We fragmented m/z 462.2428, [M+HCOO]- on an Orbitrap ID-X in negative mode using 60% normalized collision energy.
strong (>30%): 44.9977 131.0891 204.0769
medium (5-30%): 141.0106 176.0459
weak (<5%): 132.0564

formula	C22H35N3O3Si
rdbe	8
groups	ester, benzene ring, imidazole
smiles	CCOC(=O)c1ccc2c(c1)nc(N)n2C1CCC(O[Si](C)(C)C(C)(C)C)CC1
